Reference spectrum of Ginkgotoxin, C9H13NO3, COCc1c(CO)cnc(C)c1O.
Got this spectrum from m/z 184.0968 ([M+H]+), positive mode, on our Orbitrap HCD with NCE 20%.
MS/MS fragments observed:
134.0599:15 C8H8NO+; 152.0705:100 C8H10NO2+; 184.0968:11 C9H14NO3+
